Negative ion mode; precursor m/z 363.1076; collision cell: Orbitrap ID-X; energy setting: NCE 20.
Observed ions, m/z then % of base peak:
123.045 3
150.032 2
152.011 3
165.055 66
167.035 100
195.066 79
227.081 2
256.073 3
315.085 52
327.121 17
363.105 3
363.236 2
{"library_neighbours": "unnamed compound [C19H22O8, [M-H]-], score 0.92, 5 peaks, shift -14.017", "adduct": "[M-H]-", "candidate_formulas": "C18H20O8 (-2.6 ppm), C9H22F2N6O3S2 (-3.9 ppm), C22H20O3S (+4.3 ppm); 60 CHNOPSFCl formulas within 5 ppm", "formula": "C18H20O8", "fragments": "195.066 C10H11O4-, 167.035 C8H7O4-, 165.055 C9H9O3-", "class": "Benzene and substituted derivatives / Diphenylethers", "name": "3-methoxy-4-[2-methoxy-4-(1,2,3-trihydroxypropyl)phenoxy]benzoic acid", "smiles": "COc1cc(C(=O)O)ccc1Oc1ccc(C(O)C(O)CO)cc1OC"}
